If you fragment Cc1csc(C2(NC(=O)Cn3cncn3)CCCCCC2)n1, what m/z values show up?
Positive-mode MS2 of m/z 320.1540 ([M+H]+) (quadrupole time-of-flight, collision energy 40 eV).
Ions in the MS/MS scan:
- high (over 30%): 194.1007 [C11H16NS+]
- mid (5 to 30%): 126.0378 [C6H8NS+], 114.0378, 113.0301 [C5H7NS+], 112.0223 [C5H6NS+], 100.0221 [C4H6NS+], 81.0701 [C6H9+]
